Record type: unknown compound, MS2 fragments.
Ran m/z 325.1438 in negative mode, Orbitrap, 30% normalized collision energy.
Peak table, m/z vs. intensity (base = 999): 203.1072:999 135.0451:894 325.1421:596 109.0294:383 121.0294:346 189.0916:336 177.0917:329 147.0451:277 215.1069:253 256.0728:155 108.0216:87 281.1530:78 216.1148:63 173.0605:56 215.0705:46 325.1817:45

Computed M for [M-H]-: 325.1438 + 1.0073 = 326.1511
We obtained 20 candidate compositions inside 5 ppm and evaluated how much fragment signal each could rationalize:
C15H23ClN4O2 +0.4 ppm, 100%
C14H23N4O3P +0.9 ppm, 96%
C20H22O4 -2.2 ppm, 100%
Fragment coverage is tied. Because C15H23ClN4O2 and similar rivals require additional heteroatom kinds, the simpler C20H22O4 is chosen (-2.2 ppm; RDBE 10).
Interpretation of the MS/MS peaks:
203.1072 C13H15O2-, loss of C7H6O2
189.0916 C12H13O2-, loss of C8H8O2
135.0451 C8H7O2-, loss of C12H14O2
121.0294 C7H5O2-, loss of C13H16O2
109.0294 C6H5O2-, loss of C14H16O2
Substructures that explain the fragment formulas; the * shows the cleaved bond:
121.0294 *C(*)c1ccc(O)cc1O
109.0294 *c1ccc(O)cc1O
Class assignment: Isoflavans
The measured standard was Preglabridin (C20H22O4), SMILES CC(C)=CCc1c(O)ccc2c1OCC(c1ccc(O)cc1O)C2.
